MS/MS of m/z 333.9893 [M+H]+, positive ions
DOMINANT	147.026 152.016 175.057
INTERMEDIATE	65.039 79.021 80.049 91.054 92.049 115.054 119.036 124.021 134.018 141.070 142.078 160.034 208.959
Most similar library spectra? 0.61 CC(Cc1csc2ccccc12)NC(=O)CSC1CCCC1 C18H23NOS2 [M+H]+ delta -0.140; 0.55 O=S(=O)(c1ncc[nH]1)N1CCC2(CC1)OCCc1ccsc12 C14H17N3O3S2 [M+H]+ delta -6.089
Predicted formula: C15H12BrNOS
Annotate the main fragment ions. 208.959 C9H6BrO+; 152.016 C7H6NOS+; 147.026 C9H7S+; 134.018 C8H6S+; 124.021 C6H6NS+; 115.054 C9H7+; 92.049 C6H6N+; 91.054 C7H7+
Substructures: lactam; thioether; benzene ring; aryl bromide
Structure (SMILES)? c12ccccc1SC(c1ccccc1Br)CC(=O)N2
Which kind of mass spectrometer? Orbitrap ID-X, MSn scans merged into one pseudo-MS2
Collision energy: merged NCE 20/30/40/60
